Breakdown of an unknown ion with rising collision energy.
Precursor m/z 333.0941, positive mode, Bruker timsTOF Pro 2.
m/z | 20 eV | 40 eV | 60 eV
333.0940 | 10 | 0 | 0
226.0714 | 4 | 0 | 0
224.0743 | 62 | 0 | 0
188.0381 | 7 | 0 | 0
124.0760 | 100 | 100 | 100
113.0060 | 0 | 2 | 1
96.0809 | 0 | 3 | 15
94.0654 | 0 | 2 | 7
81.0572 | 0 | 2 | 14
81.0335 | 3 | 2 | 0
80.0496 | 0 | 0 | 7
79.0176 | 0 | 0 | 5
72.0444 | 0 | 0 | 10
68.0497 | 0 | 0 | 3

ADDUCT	[M+H]+
FORMULA	C13H20N2O4S2
SMILES	CN(C)S(=O)(=O)c1ccc(CSC2CCCCNC2=O)o1
